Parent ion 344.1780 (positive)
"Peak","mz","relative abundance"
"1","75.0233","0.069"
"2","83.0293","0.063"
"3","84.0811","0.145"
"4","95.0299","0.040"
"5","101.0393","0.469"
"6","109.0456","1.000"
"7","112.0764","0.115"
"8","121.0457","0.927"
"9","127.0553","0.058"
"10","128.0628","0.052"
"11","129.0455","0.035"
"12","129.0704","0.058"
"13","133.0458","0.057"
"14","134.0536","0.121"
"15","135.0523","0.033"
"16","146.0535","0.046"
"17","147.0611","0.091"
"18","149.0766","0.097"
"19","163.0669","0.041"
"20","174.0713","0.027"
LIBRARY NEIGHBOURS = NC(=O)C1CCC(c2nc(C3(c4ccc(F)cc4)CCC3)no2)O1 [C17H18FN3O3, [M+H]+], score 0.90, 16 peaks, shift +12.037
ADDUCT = [M+H]+
NEUTRAL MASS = 343.1696
CANDIDATE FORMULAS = C21H26ClNO (+1.3 ppm), C19H25N3OS (-3.2 ppm), C19H22FN3O2 (+3.3 ppm), C16H26ClF4N (+5.1 ppm); 43 CHNOPSFCl formulas within 10 ppm
FORMULA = C19H22FN3O2
SMILES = CC(=O)N1CCCC(c2nc(C3(c4ccc(F)cc4)CCC3)no2)C1
INSTRUMENT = Bruker timsTOF Pro 2
COLLISION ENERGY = 60 eV
CCS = 174.7
